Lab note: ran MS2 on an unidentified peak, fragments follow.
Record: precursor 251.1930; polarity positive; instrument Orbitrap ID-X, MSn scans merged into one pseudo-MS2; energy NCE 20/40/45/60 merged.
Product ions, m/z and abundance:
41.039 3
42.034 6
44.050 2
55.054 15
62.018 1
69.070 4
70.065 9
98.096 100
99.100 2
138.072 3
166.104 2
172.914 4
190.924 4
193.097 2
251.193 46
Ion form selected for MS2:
[M+H-2H2O]+
Which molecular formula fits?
C13H27BN2O4
Molecule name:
Arginase inhibitor 1
Structure, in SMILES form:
NC(CCCCB(O)O)(CCN1CCCCC1)C(=O)O
